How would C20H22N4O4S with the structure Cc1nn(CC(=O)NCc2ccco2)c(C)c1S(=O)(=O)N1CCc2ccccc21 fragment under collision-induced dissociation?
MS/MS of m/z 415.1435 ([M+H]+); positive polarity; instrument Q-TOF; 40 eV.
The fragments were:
>30%: 81.034 [C5H5O+]
5-30%: 118.066 [C8H8N+],119.074 [C8H9N+],173.039
<5%: 199.100,218.093 [C11H12N3O2+],290.097 [C14H16N3O2S+]
